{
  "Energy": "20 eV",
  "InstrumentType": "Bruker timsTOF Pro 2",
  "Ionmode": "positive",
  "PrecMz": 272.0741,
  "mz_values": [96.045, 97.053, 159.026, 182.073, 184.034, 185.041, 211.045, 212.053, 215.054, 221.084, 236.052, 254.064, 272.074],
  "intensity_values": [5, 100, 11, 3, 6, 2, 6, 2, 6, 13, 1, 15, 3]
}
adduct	[M+H]+
neutral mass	271.0667
precursor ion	C15H14NO2S+
fragments	254.064 C15H12NOS+; 211.045 C13H9NS+; 159.026 C10H7S+; 97.053 C5H7NO+; 96.045 C5H6NO+
neutral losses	H2O (water) to 254.064
formula	C15H13NO2S
rdbe	10
groups	benzene ring
smiles	Cc1cnc(CS(=O)c2ccc3ccccc3c2)o1
